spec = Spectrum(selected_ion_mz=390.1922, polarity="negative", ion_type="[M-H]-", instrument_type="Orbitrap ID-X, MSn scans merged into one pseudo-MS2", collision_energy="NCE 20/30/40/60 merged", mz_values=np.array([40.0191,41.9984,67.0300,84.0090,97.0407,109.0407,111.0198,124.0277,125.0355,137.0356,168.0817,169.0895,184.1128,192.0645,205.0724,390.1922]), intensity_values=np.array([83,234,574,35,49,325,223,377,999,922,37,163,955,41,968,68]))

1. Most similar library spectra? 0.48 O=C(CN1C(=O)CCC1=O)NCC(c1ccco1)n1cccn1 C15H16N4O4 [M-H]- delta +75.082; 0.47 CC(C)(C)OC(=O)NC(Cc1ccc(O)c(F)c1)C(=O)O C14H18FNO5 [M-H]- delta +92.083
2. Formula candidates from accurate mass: C13H31ClFN5O5 (-0.8 ppm), C12H31F2N7OS2 (-1.2 ppm), C16H29F4NO5 (+3.3 ppm), C22H25N5O2 (-3.4 ppm), C13H27FN9O2P (-3.7 ppm); 33 CHNOPSFCl formulas within 5 ppm
3. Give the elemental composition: C22H25N5O2
4. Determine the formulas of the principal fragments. 205.0724 C9H9N4O2-; 184.1128 C13H14N-; 137.0356 C6H5N2O2-; 125.0355 C5H5N2O2-; 67.0300 C3H3N2-
5. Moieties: lactam; aniline nitrogen; benzene ring; piperazine; pyrrolidine; imidazole
6. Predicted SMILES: C12CC3(C(C)(C)C=C)c4ccccc4NC3N1C(=O)C(Cc1cnc[nH]1)NC2=O
7. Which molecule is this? 3,12-Dihydroroquefortine
8. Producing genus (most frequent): Penicillium
